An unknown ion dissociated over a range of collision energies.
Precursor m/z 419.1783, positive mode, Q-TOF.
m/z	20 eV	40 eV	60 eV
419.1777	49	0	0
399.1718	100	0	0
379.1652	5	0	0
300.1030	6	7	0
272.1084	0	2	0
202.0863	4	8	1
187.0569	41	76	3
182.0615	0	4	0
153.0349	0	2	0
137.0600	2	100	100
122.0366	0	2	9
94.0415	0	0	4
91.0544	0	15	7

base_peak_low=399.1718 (C22H24FN2O4+); base_peak_high=137.0600 (C8H9O2+)
{"adduct": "[M+H]+", "fragments": "399.1718 C22H24FN2O4+; 187.0569 C9H9F2O2+; 137.0600 C8H9O2+; 91.0544 C7H7+", "formula": "C22H24F2N2O4", "smiles": "COc1cc(CN(C)C(=O)c2ccc(CN3CCCC3=O)cc2)ccc1OC(F)F"}
